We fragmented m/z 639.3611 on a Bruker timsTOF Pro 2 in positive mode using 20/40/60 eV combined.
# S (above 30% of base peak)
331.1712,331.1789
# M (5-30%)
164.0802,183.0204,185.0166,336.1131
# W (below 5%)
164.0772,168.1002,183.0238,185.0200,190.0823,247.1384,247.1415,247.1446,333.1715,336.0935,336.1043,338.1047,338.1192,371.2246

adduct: [2M+Na]+
formula: C15H24N4O3
precursor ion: C30H48N8NaO6+
fragments: 164.0802 C6H11N3NaO+
smiles: Cc1noc(C(C)(C)NC(=O)CN2CCCCCCC2=O)n1
